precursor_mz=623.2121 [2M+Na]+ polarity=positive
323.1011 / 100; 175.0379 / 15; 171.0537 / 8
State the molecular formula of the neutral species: C16H16N2O4. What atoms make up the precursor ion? C32H32N4NaO8+. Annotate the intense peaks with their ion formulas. 323.1011 C16H16N2NaO4+, 171.0537 C8H8N2NaO+. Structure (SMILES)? Cc1nc2cc(NC(=O)C3CC=CCC3C(=O)O)ccc2o1. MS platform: Bruker timsTOF Pro 2. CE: 40 eV. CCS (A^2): 240.3.
